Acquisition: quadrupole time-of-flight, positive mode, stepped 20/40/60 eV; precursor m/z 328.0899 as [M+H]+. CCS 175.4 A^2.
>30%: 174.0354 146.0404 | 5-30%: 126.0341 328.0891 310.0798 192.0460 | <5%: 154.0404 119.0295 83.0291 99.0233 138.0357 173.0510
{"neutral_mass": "327.0819", "precursor_ion": "C17H12F2N3O2+", "fragments": "310.0798 C17H10F2N3O+, 174.0354 C10H5FNO+, 146.0404 C9H5FN+, 126.0341 C9H4N+", "neutral_losses": "H2O (water) to 310.0798", "formula": "C17H11F2N3O2", "rdbe": "13", "groups": "amide, benzene ring, pyridine, aryl fluoride", "smiles": "c12cccnc1c(C(=O)Nc1ccc(F)c(C(N)=O)c1)cc(F)c2", "name": "N-(3-carbamoyl-4-fluorophenyl)-6-fluoroquinoline-8-carboxamide"}
